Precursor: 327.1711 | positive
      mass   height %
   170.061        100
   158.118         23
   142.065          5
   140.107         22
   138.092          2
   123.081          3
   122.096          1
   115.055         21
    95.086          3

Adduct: [M+H]+
Neutral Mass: 326.1630
Formula: C19H22N2O3
Fragments: 170.061 C11H8NO+, 158.118 C8H16NO2+, 142.065 C10H8N+, 140.107 C8H14NO+
Groups: carboxylic acid; amide; benzene ring; piperidine
Smiles: O=C(O)CCC1CCCCN1C(=O)c1ccc(-c2ccccc2)[nH]1
Instrument: Bruker timsTOF Pro 2
Collision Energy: 40 eV
Ccs: 180.8
